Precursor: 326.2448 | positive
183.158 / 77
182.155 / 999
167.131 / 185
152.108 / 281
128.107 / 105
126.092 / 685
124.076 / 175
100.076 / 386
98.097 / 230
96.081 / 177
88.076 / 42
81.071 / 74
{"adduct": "[M+H]+", "candidate_formulas": "C17H31N3O3 (+3.0 ppm), C15H33F2N3S (+3.7 ppm), C15H28FN7 (-4.6 ppm), C17H34ClF2N (+8.4 ppm); 12 CHNOPSFCl formulas within 10 ppm", "formula": "C17H31N3O3", "precursor_ion": "C17H32N3O3+", "rdbe": "4", "name": "1-{3,3-dimethyl-4-[2-(morpholin-4-yl)-2-oxoethyl]piperazin-1-yl}-2,2-dimethylpropan-1-one", "smiles": "C(=O)(N1CCN(CC(=O)N2CCOCC2)C(C)(C)C1)C(C)(C)C", "instrument": "Bruker timsTOF Pro 2", "collision_energy": "60 eV"}
